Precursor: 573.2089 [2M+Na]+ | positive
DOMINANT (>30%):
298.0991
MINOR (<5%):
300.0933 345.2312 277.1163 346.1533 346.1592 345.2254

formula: C14H17N3OS
fragments: 298.0991 C14H17N3NaOS+
rdbe: 8
instrument: Bruker timsTOF Pro 2
collision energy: 20 eV
ccs: 240.1
